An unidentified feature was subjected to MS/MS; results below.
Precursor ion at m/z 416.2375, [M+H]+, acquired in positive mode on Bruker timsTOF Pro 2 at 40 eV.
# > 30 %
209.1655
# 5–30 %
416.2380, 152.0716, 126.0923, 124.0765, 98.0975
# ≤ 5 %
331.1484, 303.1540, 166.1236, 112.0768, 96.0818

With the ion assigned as [M+H]+, the free molecule has mass 416.2375 - 1.0073 = 415.2302.
Formula: C23H33N3O2S, +2.1 ppm, RDBE 9 (one of 77 candidates at 10 ppm).
Formulas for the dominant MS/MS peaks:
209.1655 C12H21N2O+, loss of C11H13NOS
166.1236 C10H16NO+, loss of C13H18N2OS
152.0716 C8H10NO2+, loss of C15H24N2S
126.0923 C7H12NO+, loss of C16H22N2OS
124.0765 C7H10NO+, loss of C16H24N2OS
98.0975 C6H12N+, loss of C17H22N2O2S
Bond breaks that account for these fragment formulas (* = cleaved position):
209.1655 *CN1CCC(C(=O)N2CCCCC2)CC1
152.0716 *C(=O)CN1CCC(C(*)=O)CC1
98.0975 *CN1CCC(*)CC1
Hence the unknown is CC1CCN(C(=O)CN2CCC(C(=O)N3CCCCC3)CC2)c2ccccc2S1, corresponding to C23H33N3O2S.
